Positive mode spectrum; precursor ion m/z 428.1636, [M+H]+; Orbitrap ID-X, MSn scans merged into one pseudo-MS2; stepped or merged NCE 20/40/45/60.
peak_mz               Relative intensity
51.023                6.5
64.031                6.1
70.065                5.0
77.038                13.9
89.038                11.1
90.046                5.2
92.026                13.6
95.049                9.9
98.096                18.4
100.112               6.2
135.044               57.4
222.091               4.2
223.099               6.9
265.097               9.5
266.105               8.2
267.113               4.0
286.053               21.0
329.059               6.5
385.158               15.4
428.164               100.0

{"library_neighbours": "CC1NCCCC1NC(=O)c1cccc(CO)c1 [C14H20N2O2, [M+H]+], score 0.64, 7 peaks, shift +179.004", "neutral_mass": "427.1566", "formula": "C22H25N3O4S", "precursor_ion": "C22H26N3O4S+", "fragments": "98.096 C6H12N+, 95.049 C6H7O+, 92.026 C6H4O+, 89.038 C7H5+, 77.038 C6H5+", "diagnostic_ions": "77.038 = phenyl", "smiles": "c1(-c2nnc(-c3ccc(OC)cc3)o2)ccc(C)c(S(=O)(=O)N2CCCCCC2)c1", "name": "1-{5-[5-(4-METHOXYPHENYL)-1,3,4-OXADIAZOL-2-YL]-2-METHYLBENZENESULFONYL}AZEPANE"}
